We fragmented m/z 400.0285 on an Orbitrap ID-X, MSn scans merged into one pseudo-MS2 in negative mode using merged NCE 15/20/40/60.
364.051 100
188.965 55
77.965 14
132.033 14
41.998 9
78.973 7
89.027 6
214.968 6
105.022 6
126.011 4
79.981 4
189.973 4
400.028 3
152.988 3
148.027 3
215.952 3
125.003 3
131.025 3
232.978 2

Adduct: [M+Cl]-
Formula: C16H16ClN3O3S
Fragments: 364.051 C16H15ClN3O3S-, 214.968 C7H4ClN2O2S-, 126.011 C6H5ClN-, 89.027 C6H3N-, 79.981 H2NO2S-, 78.973 HNO2S-, 77.965 NO2S-, 41.998 CNO-
Neutral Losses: ClH (hydrogen chloride) to 364.051
Diagnostic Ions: 41.998 = cyanate
Class: Benzenoids > Benzene and substituted derivatives > Benzenesulfonamides
Smiles: c1cccc2c1N(NC(=O)c1ccc(Cl)c(S(N)(=O)=O)c1)C(C)C2
Name: Indapamide
